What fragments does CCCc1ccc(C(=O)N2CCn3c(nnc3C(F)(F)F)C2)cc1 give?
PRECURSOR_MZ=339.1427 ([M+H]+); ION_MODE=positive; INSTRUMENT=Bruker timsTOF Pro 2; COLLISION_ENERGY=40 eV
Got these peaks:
91.055; 20 / 117.071; 2 / 119.087; 11 / 147.081; 100 (C10H11O+) / 339.144; 2 (C16H18F3N4O+)
